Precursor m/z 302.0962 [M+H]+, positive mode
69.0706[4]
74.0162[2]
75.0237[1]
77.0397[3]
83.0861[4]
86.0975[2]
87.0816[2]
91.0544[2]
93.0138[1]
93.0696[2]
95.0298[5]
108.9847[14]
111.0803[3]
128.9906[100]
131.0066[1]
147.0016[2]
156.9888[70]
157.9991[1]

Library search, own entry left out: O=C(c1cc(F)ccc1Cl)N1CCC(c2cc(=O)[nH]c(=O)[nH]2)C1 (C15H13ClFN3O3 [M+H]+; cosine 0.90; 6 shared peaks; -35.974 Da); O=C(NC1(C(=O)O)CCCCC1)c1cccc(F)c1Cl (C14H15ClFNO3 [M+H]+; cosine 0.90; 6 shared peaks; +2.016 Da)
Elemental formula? C14H17ClFNO3
Major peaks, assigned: 128.9906 C6H3ClF+, 111.0803 C7H11O+, 95.0298 C6H4F+, 83.0861 C6H11+, 69.0706 C5H9+
Structure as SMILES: OC(=O)CC(C)(NC(=O)c1ccc(Cl)c(F)c1)C(C)C
Q: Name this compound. 3-[(4-chloro-3-fluorophenyl)formamido]-3,4-dimethylpentanoic acid
Which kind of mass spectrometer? Bruker timsTOF Pro 2
Which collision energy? 60 eV
CCS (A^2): 166.8
